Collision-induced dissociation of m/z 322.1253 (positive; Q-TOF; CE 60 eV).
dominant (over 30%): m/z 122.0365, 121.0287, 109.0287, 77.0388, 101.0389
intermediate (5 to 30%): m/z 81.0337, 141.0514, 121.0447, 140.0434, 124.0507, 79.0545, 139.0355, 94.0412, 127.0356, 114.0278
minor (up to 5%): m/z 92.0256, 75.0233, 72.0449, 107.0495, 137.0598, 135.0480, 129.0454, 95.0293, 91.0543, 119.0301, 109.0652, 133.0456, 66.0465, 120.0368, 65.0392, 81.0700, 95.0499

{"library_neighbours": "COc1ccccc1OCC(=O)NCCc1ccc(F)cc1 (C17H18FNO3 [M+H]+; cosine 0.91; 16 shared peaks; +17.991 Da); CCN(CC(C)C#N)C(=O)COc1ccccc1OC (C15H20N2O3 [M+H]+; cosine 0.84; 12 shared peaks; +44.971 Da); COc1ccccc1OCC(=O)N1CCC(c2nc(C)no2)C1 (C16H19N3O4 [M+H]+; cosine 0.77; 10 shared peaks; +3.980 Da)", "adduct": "[M+H]+", "formula": "C17H17F2NO3", "precursor_ion": "C17H18F2NO3+", "fragments": "122.0365 C7H6O2+; 121.0287 C7H5O2+; 109.0287 C6H5O2+; 101.0389 C8H5+; 77.0388 C6H5+", "diagnostic_ions": "77.0388 = phenyl", "smiles": "COc1ccccc1OCC(=O)NCCc1cc(F)cc(F)c1"}
